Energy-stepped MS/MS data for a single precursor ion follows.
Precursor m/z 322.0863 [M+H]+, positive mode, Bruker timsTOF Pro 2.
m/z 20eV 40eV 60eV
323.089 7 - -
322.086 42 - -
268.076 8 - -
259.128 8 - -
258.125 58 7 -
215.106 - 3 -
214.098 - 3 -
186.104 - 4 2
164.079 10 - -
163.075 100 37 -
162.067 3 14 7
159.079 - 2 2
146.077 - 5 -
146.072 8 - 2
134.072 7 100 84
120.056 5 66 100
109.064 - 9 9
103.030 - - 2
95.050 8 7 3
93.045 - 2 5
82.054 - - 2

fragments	162.067 C8H8N3O+; 134.072 C7H8N3+; 120.056 C6H6N3+
formula	C14H15N3O4S
smiles	Cc1cc(S(=O)(=O)N2CCC(=O)Nc3cccnc32)c(C)o1
